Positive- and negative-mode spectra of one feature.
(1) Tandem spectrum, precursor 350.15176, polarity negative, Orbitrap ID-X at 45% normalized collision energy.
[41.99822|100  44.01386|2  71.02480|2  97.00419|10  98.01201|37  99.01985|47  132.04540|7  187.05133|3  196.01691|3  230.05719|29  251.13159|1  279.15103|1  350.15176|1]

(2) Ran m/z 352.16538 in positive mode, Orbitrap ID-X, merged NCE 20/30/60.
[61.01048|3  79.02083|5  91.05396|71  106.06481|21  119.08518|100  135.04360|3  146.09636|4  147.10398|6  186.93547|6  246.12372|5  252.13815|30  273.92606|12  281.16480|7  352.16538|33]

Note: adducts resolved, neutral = 351.1590 from 350.15176 as [M-H]-, 351.1581 from 352.16538 as [M+H]+.
{"formula": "C20H21N3O3", "fragments": "from the [M-H]- precursor, 230.05719 C11H8N3O3-, 99.01985 C3H3N2O2-, 98.01201 C3H2N2O2-, 97.00419 C3HN2O2-, 41.99822 CNO-", "smiles": "CC(C)(C(=O)Nc1ccc(CC2NC(=O)NC2=O)cc1)c1ccccc1"}
